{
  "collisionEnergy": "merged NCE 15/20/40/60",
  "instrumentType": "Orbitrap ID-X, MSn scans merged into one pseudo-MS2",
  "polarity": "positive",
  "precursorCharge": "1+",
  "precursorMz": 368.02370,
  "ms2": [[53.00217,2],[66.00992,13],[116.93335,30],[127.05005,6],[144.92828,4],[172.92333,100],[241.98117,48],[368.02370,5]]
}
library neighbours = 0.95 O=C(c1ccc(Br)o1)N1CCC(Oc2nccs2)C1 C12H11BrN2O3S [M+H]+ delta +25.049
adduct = [M+H]+
neutral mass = 367.0168
formula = C14H14BrN3O4
fragments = 241.98117 C9H9BrNO2+; 172.92333 C5H2BrO2+; 116.93335 C3H2Br+
groups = amide; methoxy; pyrrolidine; furan; aryl bromide
smiles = COc1nccnc1OC1CCN(C(=O)c2ccc(Br)o2)C1
